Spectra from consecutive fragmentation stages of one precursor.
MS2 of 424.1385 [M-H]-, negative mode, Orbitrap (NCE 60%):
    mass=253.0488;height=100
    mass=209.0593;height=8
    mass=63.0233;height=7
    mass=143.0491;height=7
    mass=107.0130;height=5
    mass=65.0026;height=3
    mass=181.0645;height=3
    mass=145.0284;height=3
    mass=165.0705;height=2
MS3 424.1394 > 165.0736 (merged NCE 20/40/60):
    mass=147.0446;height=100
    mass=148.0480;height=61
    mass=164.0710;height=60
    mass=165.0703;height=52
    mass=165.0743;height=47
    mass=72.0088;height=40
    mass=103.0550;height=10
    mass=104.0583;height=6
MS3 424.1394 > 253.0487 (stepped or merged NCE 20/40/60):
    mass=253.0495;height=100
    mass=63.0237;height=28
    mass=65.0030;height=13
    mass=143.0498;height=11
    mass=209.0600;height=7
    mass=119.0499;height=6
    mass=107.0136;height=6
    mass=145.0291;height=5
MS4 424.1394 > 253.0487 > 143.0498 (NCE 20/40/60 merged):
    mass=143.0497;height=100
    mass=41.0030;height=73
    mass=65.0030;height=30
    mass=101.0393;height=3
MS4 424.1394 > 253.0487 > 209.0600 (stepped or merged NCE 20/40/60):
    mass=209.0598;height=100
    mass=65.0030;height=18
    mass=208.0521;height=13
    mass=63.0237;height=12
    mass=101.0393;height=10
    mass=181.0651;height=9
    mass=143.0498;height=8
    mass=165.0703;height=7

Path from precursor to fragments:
C23H22NO7- -(C8H13NO3)-> C15H9O4- -(CO2)-> C14H9O2-
Q: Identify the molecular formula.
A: C23H23NO7
Q: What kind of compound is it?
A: Flavonoids / Flavones
Q: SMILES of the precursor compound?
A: CC(C)CC(NC(=O)COc1cc(O)c2c(=O)cc(-c3ccccc3)oc2c1)C(=O)O
